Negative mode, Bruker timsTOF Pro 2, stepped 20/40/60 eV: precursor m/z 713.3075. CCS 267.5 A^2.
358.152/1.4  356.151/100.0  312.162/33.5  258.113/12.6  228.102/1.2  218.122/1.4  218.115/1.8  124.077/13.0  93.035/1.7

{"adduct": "[2M-H]-", "formula": "C20H23NO5", "smiles": "Cc1oc(CN(C)C(=O)C2CCCOC2c2ccccc2)cc1C(=O)O"}
